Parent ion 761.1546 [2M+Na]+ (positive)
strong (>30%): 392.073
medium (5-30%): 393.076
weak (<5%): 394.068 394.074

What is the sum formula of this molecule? C20H16FNO3S. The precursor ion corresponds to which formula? C40H32F2N2NaO6S2+. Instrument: Bruker timsTOF Pro 2. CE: 20 eV. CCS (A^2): 261.0.
